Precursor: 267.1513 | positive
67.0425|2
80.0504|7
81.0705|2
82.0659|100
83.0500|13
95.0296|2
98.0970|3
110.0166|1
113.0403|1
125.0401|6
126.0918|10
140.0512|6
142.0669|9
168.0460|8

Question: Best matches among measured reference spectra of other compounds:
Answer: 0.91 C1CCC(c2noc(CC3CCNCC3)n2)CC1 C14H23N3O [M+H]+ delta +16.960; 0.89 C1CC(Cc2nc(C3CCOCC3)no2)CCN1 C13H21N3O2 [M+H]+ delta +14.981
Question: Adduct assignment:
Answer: [M+H]+
Question: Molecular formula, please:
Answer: C14H19FN2O2
Question: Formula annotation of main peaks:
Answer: 126.0918 C7H12NO+, 83.0500 C5H7O+, 82.0659 C5H8N+
Question: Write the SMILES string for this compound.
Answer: COc1cc(F)cc(NC(=O)CC2CCNCC2)c1
Question: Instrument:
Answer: Bruker timsTOF Pro 2
Question: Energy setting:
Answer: 40 eV
Question: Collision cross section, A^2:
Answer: 168.0
